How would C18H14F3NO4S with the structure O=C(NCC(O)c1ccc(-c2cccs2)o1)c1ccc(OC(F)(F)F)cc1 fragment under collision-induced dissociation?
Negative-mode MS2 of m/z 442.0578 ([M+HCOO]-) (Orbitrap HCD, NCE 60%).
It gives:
>30% | 84.9900 [CF3O-] 84.0085 [C3H2NO2-] 246.0373 [C13H6F2NO2-]
5-30% | 44.9977 41.9980 [CNO-] 218.0424 149.0058 160.0396
<5% | 217.0107 180.0456 [C12H6NO-] 132.0447 41.0028 [C2HO-]
